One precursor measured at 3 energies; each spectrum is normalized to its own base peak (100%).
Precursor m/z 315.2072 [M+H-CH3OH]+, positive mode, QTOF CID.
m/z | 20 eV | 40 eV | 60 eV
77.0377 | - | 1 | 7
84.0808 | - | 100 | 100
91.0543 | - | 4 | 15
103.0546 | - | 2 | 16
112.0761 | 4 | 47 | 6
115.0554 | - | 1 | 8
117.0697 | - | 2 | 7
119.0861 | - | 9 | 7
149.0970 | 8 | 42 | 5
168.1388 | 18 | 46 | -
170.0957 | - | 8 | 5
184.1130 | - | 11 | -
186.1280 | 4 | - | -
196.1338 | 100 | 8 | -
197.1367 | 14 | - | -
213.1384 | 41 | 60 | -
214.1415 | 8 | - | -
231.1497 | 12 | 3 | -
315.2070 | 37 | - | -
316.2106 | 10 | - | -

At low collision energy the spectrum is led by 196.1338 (C11H18NO2+); at high energy, 84.0808 (C5H10N+) takes over.
{"formula": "C20H30N2O3", "smiles": "CC(OC)c1cccc(NC(=O)C2CCCN(C(=O)C(C)(C)C)C2)c1"}
